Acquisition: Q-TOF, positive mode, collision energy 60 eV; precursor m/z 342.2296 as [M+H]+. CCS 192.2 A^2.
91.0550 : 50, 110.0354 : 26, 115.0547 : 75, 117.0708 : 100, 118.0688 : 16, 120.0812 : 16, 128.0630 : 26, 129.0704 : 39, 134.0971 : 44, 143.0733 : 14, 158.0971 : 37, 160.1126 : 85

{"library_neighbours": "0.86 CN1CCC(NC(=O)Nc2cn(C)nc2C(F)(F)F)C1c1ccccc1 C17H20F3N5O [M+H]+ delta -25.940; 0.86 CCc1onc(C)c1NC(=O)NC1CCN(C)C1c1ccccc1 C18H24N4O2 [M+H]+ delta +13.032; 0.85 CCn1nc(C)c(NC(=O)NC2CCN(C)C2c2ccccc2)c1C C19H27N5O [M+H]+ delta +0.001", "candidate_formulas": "C19H27N5O (+2.2 ppm), C13H29F2N5O3 (-4.5 ppm), C14H33FN3O3P (-6.0 ppm), C18H31NO5 (+6.2 ppm); 17 CHNOPSFCl formulas within 10 ppm", "formula": "C19H27N5O", "fragments": "160.1126 C11H14N+, 158.0971 C11H12N+, 134.0971 C9H12N+, 129.0704 C10H9+, 117.0708 C9H9+, 115.0547 C9H7+, 110.0354 C4H4N3O+, 91.0550 C7H7+", "diagnostic_ions": "91.0550 = benzyl/tropylium", "smiles": "CN1CCC(NC(=O)Nc2cnn(C(C)(C)C)c2)C1c1ccccc1"}
